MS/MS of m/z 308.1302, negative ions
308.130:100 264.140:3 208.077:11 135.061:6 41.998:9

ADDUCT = [M-H]-
CANDIDATE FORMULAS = C16H20FNO4 (-0.5 ppm), C10H21FN5O3P (+2.8 ppm), C11H24ClN5OS (-5.0 ppm); 17 CHNOPSFCl formulas within 5 ppm
FORMULA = C16H20FNO4
PRECURSOR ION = C16H19FNO4-
DIAGNOSTIC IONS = 41.998 = cyanate
CLASS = Phenylpyrrolidines
GROUPS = carboxylic acid; carbamate; benzene ring; pyrrolidine; aryl fluoride
SMILES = CC(C)(C)OC(=O)N1CC(C(=O)O)C(c2cccc(F)c2)C1
INSTRUMENT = Orbitrap ID-X
COLLISION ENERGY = 20% (normalized)
